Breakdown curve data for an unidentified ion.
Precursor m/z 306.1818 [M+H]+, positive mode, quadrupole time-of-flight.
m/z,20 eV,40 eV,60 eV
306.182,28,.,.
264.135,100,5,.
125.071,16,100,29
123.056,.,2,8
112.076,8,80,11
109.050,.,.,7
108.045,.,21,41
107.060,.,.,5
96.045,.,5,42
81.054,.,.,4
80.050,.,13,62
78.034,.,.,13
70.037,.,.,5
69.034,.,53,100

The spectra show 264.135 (C13H18N3O3+) as the strongest signal at low energy, with 69.034 (C4H5O+) taking its place at high energy.
Base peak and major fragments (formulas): 264.135 C13H18N3O3+, 125.071 C6H9N2O+, 112.076 C6H10NO+, 108.045 C6H6NO+, 96.045 C5H6NO+, 80.050 C5H6N+, 78.034 C5H4N+, 69.034 C4H5O+
Which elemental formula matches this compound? C16H23N3O3
Enter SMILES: CCCOc1cc(CNC(=O)C2CC(C)CC(=O)N2)ccn1
